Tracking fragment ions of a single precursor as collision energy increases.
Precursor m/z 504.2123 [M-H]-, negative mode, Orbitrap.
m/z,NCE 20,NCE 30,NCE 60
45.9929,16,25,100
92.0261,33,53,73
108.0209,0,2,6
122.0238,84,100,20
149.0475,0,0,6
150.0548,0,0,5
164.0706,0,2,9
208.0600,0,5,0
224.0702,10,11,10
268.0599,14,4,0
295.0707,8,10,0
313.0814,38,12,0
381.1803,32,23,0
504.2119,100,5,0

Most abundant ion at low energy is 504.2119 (C28H30N3O6-); at high energy it is 45.9929 (NO2-).
What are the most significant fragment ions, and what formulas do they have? 381.1803 C22H25N2O4-, 313.0814 C16H13N2O5-, 268.0599 C15H10NO4-, 224.0702 C14H10NO2-, 122.0238 C6H4NO2-, 45.9929 NO2-. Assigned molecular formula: C28H31N3O6. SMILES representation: COC(=O)C1=C(C)NC(C)=C(C(=O)OC2CCCN(Cc3ccccc3)C2)C1c1cccc([N+](=O)[O-])c1. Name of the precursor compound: Benidipine.
